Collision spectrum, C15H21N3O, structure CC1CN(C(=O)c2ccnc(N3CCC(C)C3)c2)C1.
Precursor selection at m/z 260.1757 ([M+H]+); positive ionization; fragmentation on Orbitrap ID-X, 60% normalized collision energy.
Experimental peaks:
large (over 30%) at m/z 162.0663, 162.1153, 218.1292.
medium (5 to 30%) at m/z 106.0526, 204.1134, 216.1136.
